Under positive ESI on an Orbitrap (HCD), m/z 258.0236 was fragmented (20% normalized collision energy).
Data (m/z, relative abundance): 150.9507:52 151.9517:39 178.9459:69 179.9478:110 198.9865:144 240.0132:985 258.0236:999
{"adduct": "[M+H]+", "neutral_mass": "257.0164", "precursor_ion": "C9H13BrN3O+", "fragments": "240.0132 C9H11BrN3+, 198.9865 C7H8BrN2+", "neutral_losses": "H2O (water) to 240.0132", "formula": "C9H12BrN3O", "rdbe": "5", "groups": "amide, pyrimidine, aryl bromide", "smiles": "CNC(=O)c1nc(C(C)C)ncc1Br"}
